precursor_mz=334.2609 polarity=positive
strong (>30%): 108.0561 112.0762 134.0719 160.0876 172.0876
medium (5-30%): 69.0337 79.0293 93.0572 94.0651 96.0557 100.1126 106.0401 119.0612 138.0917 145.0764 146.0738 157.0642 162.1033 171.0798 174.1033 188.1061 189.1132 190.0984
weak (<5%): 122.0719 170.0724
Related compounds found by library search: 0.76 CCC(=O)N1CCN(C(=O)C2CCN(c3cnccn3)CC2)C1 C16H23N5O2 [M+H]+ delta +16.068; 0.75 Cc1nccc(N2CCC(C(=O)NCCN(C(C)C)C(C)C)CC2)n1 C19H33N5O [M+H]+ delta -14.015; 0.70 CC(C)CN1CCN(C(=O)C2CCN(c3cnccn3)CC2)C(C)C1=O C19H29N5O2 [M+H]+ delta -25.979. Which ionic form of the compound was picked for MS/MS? [M+H]+. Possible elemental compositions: C18H31N5O (+2.3 ppm), C17H36ClN3O (-3.2 ppm), C17H35NO5 (+6.3 ppm), C15H35N5OS (-7.8 ppm); 7 CHNOPSFCl formulas within 10 ppm. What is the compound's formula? C18H31N5O. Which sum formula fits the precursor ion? C18H32N5O+. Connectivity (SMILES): CC(C)CN(CCN(C)C)C(=O)C1CCN(c2ncccn2)CC1. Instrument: Bruker timsTOF Pro 2. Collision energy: 60 eV. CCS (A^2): 189.9.
